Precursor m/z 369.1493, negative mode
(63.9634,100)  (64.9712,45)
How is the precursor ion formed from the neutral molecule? [M-H]-. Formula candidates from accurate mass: C17H26N2O5S (+0.9 ppm), C17H24ClFN4O2 (-1.6 ppm), C10H18F4N10O (-9.6 ppm); 84 CHNOPSFCl formulas within 10 ppm. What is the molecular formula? C17H26N2O5S. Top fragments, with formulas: 64.9712 HO2S-; 63.9634 O2S-. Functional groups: carboxylic acid, methoxy, tertiary amine, sulfonamide, benzene ring, pyrrolidine. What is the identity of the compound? 5-({[(2S,4S)-4-methoxy-1-methylpyrrolidin-2-yl]methyl}(methyl)sulfamoyl)-2,4-dimethylbenzoic acid. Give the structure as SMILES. COC1CC(CN(C)S(=O)(=O)c2cc(C(=O)O)c(C)cc2C)N(C)C1. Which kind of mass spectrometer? Bruker timsTOF Pro 2. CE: 60 eV. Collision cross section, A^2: 185.4.
